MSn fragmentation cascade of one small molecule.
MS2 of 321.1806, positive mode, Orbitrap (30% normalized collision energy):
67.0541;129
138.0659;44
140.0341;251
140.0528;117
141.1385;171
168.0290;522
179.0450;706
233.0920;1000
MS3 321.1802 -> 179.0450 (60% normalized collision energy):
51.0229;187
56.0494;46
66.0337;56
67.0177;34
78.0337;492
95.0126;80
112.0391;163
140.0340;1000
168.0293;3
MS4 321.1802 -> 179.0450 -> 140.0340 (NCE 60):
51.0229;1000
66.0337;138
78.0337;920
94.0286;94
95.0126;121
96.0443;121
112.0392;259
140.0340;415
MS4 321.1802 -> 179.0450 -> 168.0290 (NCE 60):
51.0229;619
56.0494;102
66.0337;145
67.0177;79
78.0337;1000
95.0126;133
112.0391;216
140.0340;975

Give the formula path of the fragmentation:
C17H25N2O4+ -(C9H18O)-> C8H7N2O3+ -(C2HN)-> C6H6NO3+
- Selected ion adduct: [M+H]+
- Which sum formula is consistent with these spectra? C17H24N2O4
- Which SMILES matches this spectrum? CC(C)CCOC1CCN(C(=O)c2ccc(C(=O)O)cn2)CC1
